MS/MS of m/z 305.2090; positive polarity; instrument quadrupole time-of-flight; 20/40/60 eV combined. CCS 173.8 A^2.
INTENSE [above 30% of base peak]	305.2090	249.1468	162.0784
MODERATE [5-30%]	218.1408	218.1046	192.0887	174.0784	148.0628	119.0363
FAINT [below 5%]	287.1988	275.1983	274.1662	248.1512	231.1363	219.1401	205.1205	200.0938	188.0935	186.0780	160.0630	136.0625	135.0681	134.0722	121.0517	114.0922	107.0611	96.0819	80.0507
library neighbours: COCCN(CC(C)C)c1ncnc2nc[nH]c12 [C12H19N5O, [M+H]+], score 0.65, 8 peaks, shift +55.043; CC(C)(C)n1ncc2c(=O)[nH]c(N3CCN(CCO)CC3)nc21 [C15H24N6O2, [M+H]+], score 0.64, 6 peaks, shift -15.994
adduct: [M+H]+
candidate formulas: C15H24N6O (+1.9 ppm), C12H25FN6O2 (-1.9 ppm), C17H33ClS (+8.5 ppm); 13 CHNOPSFCl formulas within 10 ppm
formula: C15H24N6O
smiles: c1nc(N2CCN(C)C(CO)C2)c2cnn(C(C)(C)C)c2n1
name: (4-{1-tert-butyl-1H-pyrazolo[3,4-d]pyrimidin-4-yl}-1-methylpiperazin-2-yl)methanol
